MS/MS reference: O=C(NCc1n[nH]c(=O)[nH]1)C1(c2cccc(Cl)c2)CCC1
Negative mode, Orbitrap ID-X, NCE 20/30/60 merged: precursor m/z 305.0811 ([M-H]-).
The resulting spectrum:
41.9983 27
68.0138 5
96.0198 14
139.0256 100
165.0469 6
277.0491 14
305.0810 91
